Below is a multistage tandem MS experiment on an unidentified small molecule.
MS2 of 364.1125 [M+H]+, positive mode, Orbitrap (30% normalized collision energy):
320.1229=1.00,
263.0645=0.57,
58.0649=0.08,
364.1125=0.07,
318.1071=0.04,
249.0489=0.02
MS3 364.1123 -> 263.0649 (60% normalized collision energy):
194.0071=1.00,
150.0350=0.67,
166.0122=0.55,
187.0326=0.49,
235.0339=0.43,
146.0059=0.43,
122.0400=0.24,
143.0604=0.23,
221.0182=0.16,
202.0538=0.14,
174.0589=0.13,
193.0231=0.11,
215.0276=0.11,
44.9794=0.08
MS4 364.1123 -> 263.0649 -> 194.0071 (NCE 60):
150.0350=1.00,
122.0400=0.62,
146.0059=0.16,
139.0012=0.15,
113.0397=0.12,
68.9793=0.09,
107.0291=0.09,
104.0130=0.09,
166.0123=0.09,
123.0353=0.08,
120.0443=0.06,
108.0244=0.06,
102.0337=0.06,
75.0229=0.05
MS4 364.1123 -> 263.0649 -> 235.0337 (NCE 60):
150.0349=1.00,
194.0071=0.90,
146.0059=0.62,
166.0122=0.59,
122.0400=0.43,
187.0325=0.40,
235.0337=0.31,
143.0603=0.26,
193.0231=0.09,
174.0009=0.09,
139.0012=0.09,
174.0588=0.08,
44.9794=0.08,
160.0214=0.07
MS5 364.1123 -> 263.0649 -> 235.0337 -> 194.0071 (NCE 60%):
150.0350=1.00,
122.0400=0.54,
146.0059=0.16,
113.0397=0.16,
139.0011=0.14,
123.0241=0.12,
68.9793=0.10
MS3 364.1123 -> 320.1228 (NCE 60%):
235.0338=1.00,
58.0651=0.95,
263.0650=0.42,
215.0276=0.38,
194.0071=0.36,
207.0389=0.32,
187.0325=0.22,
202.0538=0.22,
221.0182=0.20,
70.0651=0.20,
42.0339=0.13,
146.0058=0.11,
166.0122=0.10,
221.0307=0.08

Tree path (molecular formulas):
C17H19FN3O3S+ -(C4H7NO2)-> C13H12FN2OS+ -(C4H7N)-> C9H5FNOS+
C17H19FN3O3S+ -(C4H7NO2)-> C13H12FN2OS+ -(C2H4)-> C11H8FN2OS+ -(C2H3N)-> C9H5FNOS+
C17H19FN3O3S+ -(CO2)-> C16H19FN3OS+
Formula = C17H18FN3O3S
Name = Rufloxacin
Smiles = CN1CCN(c2c(F)cc3c(=O)c(C(=O)O)cn4c3c2SCC4)CC1
